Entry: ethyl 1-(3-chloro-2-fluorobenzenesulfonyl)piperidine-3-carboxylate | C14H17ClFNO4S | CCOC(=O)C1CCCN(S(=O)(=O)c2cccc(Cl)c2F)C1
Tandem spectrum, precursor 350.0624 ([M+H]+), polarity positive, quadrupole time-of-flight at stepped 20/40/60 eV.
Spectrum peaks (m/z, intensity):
350.0635(3)  304.0210(14)  276.0265(100)  221.9794(10)  192.9530(39)  156.9971(15)  144.9857(3)  128.9908(59)  108.9841(8)  83.0730(7)  82.0653(5)
CCS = 169.1
